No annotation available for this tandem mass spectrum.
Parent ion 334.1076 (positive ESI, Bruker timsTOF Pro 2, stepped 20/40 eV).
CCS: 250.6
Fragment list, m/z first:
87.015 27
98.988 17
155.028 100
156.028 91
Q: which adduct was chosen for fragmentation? [M+H]+
Calculated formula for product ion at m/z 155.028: C8H8ClO+
Candidate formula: C15H16ClN5O2
Report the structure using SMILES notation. COc1cccc(Cl)c1CNC(=O)Nc1ccn(CCC#N)n1
Exam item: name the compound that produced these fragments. 1-[(2-chloro-6-methoxyphenyl)methyl]-3-[1-(2-cyanoethyl)-1H-pyrazol-3-yl]urea
